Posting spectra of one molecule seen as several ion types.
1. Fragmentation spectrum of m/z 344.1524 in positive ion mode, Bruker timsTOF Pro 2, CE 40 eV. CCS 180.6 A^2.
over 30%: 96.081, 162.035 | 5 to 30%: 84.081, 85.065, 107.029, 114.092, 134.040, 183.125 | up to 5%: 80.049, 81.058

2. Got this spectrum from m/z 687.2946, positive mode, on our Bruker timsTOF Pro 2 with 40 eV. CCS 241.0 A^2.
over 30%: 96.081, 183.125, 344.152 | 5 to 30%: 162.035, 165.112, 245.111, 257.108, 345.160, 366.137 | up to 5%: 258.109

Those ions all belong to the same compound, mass 343.1451 from 344.1524 as [M+H]+; 343.1437 from 687.2946 as [2M+H]+.
formula	C17H18FN5O2
fragments	from the [M+H]+ precursor, 162.035 C9H5FNO+; 134.040 C8H5FN+; 114.092 C6H12NO+; 96.081 C6H10N+; 84.081 C5H10N+
smiles	O=C(c1cc2cc(F)ccc2[nH]1)N1CCCC(O)(Cn2ccnn2)C1
